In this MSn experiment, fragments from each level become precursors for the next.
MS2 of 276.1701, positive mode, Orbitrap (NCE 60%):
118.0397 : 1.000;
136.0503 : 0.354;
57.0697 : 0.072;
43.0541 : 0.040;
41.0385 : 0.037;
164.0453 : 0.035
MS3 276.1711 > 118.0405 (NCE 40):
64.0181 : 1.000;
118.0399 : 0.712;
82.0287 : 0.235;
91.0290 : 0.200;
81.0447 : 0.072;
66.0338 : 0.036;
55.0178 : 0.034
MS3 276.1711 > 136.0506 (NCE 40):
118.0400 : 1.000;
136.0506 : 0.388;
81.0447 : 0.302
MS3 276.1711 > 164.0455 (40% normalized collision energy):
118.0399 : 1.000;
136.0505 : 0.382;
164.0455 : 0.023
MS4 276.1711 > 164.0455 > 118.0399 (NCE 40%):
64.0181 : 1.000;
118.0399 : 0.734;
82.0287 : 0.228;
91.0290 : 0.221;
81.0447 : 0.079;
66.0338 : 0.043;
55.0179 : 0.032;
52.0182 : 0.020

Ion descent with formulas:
C15H22N3O2+ -(C9H18O2)-> C6H4N3+
C15H22N3O2+ -(C9H16O)-> C6H6N3O+
C15H22N3O2+ -(C8H16)-> C7H6N3O2+ -(CH2O2)-> C6H4N3+
{"adduct": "[M+H]+", "formula": "C15H21N3O2", "smiles": "CCCCC(CC)COC(=O)c1ncnc2[nH]ccc12"}
